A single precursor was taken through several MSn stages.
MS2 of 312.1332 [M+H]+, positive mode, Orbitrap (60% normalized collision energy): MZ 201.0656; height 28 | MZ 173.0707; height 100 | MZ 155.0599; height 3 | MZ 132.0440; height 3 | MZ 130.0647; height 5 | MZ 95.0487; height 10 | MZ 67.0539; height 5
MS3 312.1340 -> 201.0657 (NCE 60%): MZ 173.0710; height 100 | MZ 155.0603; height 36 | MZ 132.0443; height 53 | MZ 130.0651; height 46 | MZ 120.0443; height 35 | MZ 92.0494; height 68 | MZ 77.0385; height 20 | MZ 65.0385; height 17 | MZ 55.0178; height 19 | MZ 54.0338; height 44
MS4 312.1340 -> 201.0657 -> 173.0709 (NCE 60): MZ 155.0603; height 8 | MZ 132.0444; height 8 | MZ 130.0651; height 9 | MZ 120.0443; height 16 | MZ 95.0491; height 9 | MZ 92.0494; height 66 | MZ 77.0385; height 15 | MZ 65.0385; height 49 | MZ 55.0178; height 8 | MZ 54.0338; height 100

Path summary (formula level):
C17H18N3O3+ -(C6H9NO)-> C11H9N2O2+ -(CO)-> C10H9N2O+
formula	C17H17N3O3
smiles	O=C(CCc1nc(=O)c2ccccc2[nH]1)NCCc1ccco1
